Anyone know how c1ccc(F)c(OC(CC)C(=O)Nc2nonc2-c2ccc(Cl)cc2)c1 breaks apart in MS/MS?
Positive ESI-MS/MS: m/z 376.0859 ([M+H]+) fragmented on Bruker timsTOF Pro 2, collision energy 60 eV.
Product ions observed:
83.0292[50]
95.0294[36]
97.0448[33]
110.9997[84]
111.0243[45]
125.0402[100]
137.0029[31]
CCS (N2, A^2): 181.6
